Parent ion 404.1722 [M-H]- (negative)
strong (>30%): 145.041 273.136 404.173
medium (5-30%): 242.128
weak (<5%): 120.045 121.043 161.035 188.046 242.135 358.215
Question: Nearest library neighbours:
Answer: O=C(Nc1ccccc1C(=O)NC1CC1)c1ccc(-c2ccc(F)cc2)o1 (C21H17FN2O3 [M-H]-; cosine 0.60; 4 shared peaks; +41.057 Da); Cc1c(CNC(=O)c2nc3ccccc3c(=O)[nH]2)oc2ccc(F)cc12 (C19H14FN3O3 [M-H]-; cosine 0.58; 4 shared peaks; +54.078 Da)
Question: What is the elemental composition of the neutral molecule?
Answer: C22H23N5O3
Question: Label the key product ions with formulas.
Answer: 273.136 C14H17N4O2-; 242.128 C14H16N3O-; 161.035 C8H5N2O2-; 145.041 C8H5N2O-; 120.045 C7H6NO-
Question: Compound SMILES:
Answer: O=C(NCC(=O)N1CCCCCC1c1noc(-c2ccccc2)n1)c1cccnc1
Question: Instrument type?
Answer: Bruker timsTOF Pro 2
Question: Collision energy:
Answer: 20 eV
Question: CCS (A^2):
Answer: 202.6
